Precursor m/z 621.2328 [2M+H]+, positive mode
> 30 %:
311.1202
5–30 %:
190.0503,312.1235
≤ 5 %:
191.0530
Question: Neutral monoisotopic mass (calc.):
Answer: 310.1129
Question: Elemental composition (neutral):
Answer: C15H16F2N2O3
Question: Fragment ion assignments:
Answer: 311.1202 C15H17F2N2O3+; 190.0503 C10H8NO3+
Question: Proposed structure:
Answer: O=C1NCCOc2ccc(C(=O)N3CC(CC(F)F)C3)cc21
Question: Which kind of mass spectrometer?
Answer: Bruker timsTOF Pro 2
Question: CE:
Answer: 20/40/60 eV combined
Question: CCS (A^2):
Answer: 238.4
